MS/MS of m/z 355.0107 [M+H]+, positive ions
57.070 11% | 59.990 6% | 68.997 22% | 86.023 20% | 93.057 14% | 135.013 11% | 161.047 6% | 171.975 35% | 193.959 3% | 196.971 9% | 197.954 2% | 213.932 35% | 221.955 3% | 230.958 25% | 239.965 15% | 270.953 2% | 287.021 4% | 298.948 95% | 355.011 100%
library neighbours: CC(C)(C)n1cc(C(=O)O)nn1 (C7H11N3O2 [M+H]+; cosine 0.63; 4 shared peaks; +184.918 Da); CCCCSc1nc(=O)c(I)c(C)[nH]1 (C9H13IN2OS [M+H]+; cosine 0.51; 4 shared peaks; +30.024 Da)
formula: C14H15BrN2O2S
fragments: 298.948 C10H8BrN2O2S+; 57.070 C4H9+
neutral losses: C4H8 (butene) to 298.948
diagnostic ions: 57.070 = butyl cation
smiles: CC(C)CSc1nc(O)cc(=O)n1-c1ccc(Br)cc1
instrument: Orbitrap ID-X
collision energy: stepped or merged NCE 20/30/60
